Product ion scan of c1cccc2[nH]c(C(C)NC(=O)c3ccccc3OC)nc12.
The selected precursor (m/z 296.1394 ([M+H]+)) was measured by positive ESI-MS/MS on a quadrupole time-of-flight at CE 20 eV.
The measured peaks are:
strong (>30%): 135.045 145.077 296.140
medium (5-30%): 152.071
